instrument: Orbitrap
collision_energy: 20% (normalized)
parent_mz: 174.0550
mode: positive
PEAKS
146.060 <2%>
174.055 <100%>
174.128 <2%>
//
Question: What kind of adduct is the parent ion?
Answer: [M+H]+
Question: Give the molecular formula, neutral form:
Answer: C10H7NO2
Question: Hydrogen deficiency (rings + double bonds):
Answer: 8
Question: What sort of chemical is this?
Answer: Quinolines and derivatives / Quinoline carboxylic acids
Question: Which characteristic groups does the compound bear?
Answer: carboxylic acid, benzene ring, pyridine
Question: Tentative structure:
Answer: O=C(O)c1ccnc2ccccc12
Question: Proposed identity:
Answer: Quinoline-4-carboxylic acid
